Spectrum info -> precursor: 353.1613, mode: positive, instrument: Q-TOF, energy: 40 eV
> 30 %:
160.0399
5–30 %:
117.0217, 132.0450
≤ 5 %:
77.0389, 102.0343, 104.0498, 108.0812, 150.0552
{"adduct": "[M+H]+", "fragments": "160.0399 C9H6NO2+; 132.0450 C8H6NO+; 104.0498 C7H6N+", "diagnostic_ions": "77.0389 = phenyl", "formula": "C19H20N4O3", "smiles": "COc1cc(C(=O)N2CC3CCCC3(c3nnc(C)o3)C2)ccc1C#N"}
